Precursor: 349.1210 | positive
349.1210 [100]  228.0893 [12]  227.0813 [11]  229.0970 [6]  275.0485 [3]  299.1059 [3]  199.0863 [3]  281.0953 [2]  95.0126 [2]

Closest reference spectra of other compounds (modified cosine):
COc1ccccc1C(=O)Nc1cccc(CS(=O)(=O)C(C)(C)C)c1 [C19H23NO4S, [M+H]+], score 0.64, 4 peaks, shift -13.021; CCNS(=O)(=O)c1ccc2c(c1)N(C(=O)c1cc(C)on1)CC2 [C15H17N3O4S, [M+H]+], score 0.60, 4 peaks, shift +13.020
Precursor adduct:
[M+H]+
Candidate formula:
C17H20N2O4S
What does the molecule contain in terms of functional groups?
amide, aniline nitrogen, sulfonamide, benzene ring, furan
Assigned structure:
c1(C(=O)N2CCc3ccc(NS(=O)(=O)CC(C)C)cc32)ccco1
MS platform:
Orbitrap ID-X
CE:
20% (normalized)
